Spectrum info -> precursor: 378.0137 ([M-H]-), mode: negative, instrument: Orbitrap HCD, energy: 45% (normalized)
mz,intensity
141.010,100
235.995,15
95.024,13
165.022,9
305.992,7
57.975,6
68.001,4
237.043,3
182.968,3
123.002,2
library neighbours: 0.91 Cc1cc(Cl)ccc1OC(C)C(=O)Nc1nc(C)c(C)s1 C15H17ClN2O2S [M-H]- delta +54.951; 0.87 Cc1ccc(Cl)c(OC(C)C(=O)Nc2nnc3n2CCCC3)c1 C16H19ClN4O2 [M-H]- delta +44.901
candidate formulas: C12H4F3N9OS (-0.5 ppm), C9H13F3N3O6PS (-1.3 ppm), C16H14ClN3O2S2 (-1.6 ppm), C10H14F4N3O2PS2 (+2.3 ppm), C10H19Cl2N3O4S2 (+4.2 ppm); 91 CHNOPSFCl formulas within 5 ppm
formula: C16H14ClN3O2S2
fragments: 305.992 C13H9ClN3S2-
rdbe: 11
groups: amide; benzene ring; thiophene; aryl chloride
smiles: Cc1cc(Cl)ccc1OC(C)C(=O)Nc1nnc(-c2cccs2)s1
